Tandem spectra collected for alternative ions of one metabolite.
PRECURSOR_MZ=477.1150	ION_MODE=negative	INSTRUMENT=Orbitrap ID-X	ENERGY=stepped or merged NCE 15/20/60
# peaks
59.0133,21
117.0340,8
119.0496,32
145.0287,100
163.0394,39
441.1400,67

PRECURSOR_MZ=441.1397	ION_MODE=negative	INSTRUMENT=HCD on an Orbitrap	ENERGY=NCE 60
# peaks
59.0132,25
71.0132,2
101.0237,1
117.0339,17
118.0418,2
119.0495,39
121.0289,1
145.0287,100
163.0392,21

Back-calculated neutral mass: 442.1456 from 477.1150 as [M+Cl]-; 442.1470 from 441.1397 as [M-H]-.
{"formula": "C20H26O11", "fragments": "from the [M-H]- precursor, 163.0392 C9H7O3-, 145.0287 C9H5O2-, 119.0495 C8H7O-, 117.0339 C8H5O-, 59.0132 C2H3O2-", "np_class": "Shikimates and Phenylpropanoids > Phenylpropanoids (C6-C3)", "smiles": "O(CC(COC1OC(CO)C(O)C(O)C1O)OC(=O)C=Cc1ccc(O)cc1)C(C)=O", "name": "Regaloside I", "reported_from": "Lilium auratum"}
